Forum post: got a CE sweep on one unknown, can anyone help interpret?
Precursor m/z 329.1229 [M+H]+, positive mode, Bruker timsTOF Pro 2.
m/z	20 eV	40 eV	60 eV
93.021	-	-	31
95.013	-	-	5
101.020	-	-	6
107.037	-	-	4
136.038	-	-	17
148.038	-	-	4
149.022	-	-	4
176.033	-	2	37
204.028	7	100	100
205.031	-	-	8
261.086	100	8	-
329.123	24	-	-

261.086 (C11H12F3N2O2+) dominates at low energy and 204.028 (C8H5F3NO2+) at high energy.
Key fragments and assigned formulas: 261.086 C11H12F3N2O2+, 204.028 C8H5F3NO2+, 176.033 C7H5F3NO+
Empirical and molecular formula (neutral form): C14H15F3N4O2
Putative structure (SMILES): C(=O)(NCCCn1ccnc1)c1ccc(OCC(F)(F)F)nc1
